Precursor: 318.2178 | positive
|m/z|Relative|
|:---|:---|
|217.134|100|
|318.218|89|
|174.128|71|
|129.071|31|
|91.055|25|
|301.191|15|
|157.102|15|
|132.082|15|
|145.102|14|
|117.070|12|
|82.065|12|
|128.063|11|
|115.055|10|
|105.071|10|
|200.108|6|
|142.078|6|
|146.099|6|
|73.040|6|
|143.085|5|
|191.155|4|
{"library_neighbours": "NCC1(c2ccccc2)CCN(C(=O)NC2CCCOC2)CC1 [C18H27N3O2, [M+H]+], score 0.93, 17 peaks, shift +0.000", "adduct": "[M+H]+", "formula": "C18H27N3O2", "groups": "primary amine; urea; benzene ring; piperidine", "smiles": "NCC1(c2ccccc2)CCN(C(=O)NC2COCC2C)CC1", "name": "4-(aminomethyl)-N-(4-methyloxolan-3-yl)-4-phenylpiperidine-1-carboxamide", "instrument": "Bruker timsTOF Pro 2", "collision_energy": "20/40/60 eV combined", "ccs": "177.8"}
